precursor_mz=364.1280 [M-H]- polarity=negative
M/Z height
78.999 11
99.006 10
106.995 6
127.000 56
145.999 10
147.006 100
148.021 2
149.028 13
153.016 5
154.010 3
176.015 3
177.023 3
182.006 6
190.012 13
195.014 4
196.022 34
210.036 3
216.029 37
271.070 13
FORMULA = C18H18F3N3O2
FRAGMENTS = 271.070 C12H10F3N2O2-, 216.029 C9H5F3NO2-, 196.022 C9H4F2NO2-, 190.012 C7H3F3NO2-, 147.006 C6H2F3O-, 145.999 C6HF3O-, 127.000 C6HF2O-, 99.006 C5HF2-
SMILES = O=C(NC1CCN(Cc2ccncc2)CC1)c1cc(F)c(F)c(O)c1F
INSTRUMENT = Bruker timsTOF Pro 2
COLLISION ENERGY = 60 eV
CCS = 193.5
